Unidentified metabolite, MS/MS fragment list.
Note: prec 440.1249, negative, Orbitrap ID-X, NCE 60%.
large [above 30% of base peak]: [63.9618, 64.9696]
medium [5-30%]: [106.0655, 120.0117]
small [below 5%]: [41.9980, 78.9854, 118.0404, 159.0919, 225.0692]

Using [M-H]-, the arithmetic 440.1249 + 1.0073 gives 441.1322 Da for M.
Of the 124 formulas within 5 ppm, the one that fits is C20H22F3N3O3S (-2.8 ppm, RDBE 10).
Peak-by-peak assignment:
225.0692 C10H13N2O2S-, loss of C10H8F3NO
120.0117 C3H6NO2S-, loss of C17H15F3N2O
106.0655 C7H8N-, loss of C13H13F3N2O3S
64.9696 HO2S-, loss of C20H20F3N3O
63.9618 O2S-, loss of C20H21F3N3O
Putative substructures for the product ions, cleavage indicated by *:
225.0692 *S(=O)(=O)N1CCN(c2ccccc2)CC1
Formula C20H22F3N3O3S - structure O=C(NCCS(=O)(=O)N1CCN(c2ccccc2)CC1)c1ccccc1C(F)(F)F.
